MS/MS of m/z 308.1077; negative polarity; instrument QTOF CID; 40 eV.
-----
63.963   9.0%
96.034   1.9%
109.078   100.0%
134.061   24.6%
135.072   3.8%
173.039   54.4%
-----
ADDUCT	[M-H]-
NEUTRAL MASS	309.1147
FORMULA	C14H19N3O3S
PRECURSOR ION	C14H18N3O3S-
FRAGMENTS	173.039 C6H9N2O2S-; 134.061 C8H8NO-; 109.078 C6H9N2-; 63.963 O2S-
GROUPS	phenol; aniline nitrogen; sulfonamide; benzene ring; imidazole
SMILES	CCn1cc(S(=O)(=O)Nc2ccc(C)c(O)c2C)nc1C
NAME	1-ethyl-N-(3-hydroxy-2,4-dimethylphenyl)-2-methyl-1H-imidazole-4-sulfonamide
